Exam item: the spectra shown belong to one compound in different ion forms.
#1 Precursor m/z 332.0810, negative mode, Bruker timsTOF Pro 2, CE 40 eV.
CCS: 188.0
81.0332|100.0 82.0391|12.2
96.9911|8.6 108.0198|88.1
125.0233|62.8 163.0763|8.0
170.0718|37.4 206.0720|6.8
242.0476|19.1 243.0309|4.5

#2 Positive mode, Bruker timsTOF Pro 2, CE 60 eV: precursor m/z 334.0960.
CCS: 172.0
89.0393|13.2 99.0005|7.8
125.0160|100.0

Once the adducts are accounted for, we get 333.0883 from 332.0810 as [M-H]-, 333.0887 from 334.0960 as [M+H]+.
formula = C16H16ClN3O3
fragments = from the [M+H]+ precursor, 125.0160 C7H6Cl+, 89.0393 C7H5+
smiles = O=C(O)C1CCC1C(=O)Nc1nccn1Cc1ccccc1Cl
